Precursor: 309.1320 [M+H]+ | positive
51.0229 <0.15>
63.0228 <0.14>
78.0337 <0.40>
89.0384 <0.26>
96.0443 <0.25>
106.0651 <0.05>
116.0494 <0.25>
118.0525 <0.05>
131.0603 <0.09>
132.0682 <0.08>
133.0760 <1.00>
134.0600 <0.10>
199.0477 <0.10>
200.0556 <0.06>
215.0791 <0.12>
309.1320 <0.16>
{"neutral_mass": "308.1249", "candidate_formulas": "C15H15F3N4 (-0.5 ppm), C11H21ClN4O4 (-1.3 ppm), C14H19F3O4 (+3.8 ppm), C20H20OS (+4.0 ppm); 18 CHNOPSFCl formulas within 5 ppm", "formula": "C15H15F3N4", "smiles": "CN(c1ccc(C(F)(F)F)cn1)C1CN(c2ccccn2)C1", "name": "N-methyl-N-[1-(pyridin-2-yl)azetidin-3-yl]-5-(trifluoromethyl)pyridin-2-amine", "instrument": "Orbitrap ID-X, MSn scans merged into one pseudo-MS2", "collision_energy": "stepped or merged NCE 20/30/40/45/60"}
